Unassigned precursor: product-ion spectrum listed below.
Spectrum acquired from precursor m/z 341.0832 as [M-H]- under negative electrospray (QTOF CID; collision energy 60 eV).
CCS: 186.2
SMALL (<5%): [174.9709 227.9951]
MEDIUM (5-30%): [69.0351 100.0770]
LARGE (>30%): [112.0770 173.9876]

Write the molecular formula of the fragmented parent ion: C16H19Cl2N2O2-. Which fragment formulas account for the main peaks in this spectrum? 173.9876 C7H6Cl2N-, 112.0770 C6H10NO-, 100.0770 C5H10NO-. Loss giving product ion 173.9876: C9H13NO2. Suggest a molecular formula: C16H20Cl2N2O2. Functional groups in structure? amide; lactam; benzene ring; aryl chloride. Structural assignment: Cc1c(Cl)cc(NC(=O)C2CCC(=O)N(C(C)C)C2)cc1Cl.
